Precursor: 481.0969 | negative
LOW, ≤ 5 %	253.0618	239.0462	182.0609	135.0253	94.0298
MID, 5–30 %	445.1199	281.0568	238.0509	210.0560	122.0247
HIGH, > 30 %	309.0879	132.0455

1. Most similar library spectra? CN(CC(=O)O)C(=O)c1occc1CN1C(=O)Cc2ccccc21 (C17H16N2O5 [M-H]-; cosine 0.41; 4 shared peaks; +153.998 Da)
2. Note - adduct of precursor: [M+Cl]-
3. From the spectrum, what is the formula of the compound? C25H19FN2O5
4. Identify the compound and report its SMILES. O=C(Cc1ccc(F)cc1)Nc1c(C(=O)Nc2ccc3c(c2)OCCO3)oc2ccccc12
5. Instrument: Orbitrap ID-X, MSn scans merged into one pseudo-MS2
6. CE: stepped or merged NCE 20/30/40/60
